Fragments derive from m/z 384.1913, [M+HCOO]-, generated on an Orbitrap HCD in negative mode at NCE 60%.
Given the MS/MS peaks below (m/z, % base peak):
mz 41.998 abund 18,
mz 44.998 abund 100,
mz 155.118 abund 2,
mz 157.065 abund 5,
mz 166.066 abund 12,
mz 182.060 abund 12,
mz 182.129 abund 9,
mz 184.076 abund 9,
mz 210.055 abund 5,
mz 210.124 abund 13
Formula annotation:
C20H25N3O2
Structure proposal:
CN1CCC(CNC(=O)CNC(=O)c2ccc3ccccc3c2)CC1
